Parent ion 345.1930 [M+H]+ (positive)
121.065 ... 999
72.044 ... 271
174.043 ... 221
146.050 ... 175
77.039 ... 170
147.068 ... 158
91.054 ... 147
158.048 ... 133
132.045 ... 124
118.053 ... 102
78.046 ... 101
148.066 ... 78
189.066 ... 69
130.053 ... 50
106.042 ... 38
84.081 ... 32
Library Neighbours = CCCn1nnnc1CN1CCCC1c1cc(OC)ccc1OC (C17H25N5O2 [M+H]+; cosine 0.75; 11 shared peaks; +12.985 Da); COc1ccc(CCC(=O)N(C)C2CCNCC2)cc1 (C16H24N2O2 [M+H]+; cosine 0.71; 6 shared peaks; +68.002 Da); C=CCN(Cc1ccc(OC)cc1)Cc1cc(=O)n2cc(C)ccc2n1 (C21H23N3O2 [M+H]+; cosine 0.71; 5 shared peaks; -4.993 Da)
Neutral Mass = 344.1848
Formula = C18H24N4O3
Diagnostic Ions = 121.065 = methoxybenzyl, 91.054 = benzyl/tropylium, 77.039 = phenyl
Smiles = CN(C)C(=O)N1CCC(c2nc(Cc3ccc(OC)cc3)no2)CC1
Instrument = Bruker timsTOF Pro 2
Collision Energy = 60 eV
Ccs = 177.4
